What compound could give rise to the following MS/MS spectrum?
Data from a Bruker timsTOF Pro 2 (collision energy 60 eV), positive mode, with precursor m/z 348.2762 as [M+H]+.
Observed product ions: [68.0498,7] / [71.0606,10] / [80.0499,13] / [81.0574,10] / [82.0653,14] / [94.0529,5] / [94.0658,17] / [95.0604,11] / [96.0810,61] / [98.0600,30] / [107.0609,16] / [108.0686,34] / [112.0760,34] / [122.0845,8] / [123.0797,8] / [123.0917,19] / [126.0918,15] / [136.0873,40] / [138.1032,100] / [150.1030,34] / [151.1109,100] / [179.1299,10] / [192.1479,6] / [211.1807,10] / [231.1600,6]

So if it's [M+H]+, the molecule itself is 348.2762 - 1.0073 = 347.2689 Da.
Tolerance 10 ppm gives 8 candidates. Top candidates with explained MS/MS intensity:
C19H33N5O +1.2 ppm, 99%
C16H34FN5O2 -2.1 ppm, 39%
C17H38N3O2P -3.6 ppm, 39%
Formula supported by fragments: C19H33N5O, +1.2 ppm, RDBE 6.
How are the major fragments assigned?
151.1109 C10H15O+, loss of C9H19N5
150.1030 C8H12N3+, loss of C11H22N2O
138.1032 C7H12N3+, loss of C12H22N2O
136.0873 C7H10N3+, loss of C12H24N2O
123.0917 C7H11N2+, loss of C12H23N3O
112.0760 C6H10NO+, loss of C13H24N4
108.0686 C6H8N2+, loss of C13H26N3O
98.0600 C5H8NO+, loss of C14H26N4
96.0810 C6H10N+, loss of C13H24N4O
Suggested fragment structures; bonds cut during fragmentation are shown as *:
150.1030 *Cc1cc(C)nc(N(C)C)n1
138.1032 *c1cc(C)nc(N(C)C)n1
136.0873 *c1cc(C)nc(N(C)C)n1
112.0760 *C(=O)NC(C)C(C)C
So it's Cc1cc(CN2CCC(C(=O)NC(C)C(C)C)CC2)nc(N(C)C)n1, which fits C19H33N5O.
Exact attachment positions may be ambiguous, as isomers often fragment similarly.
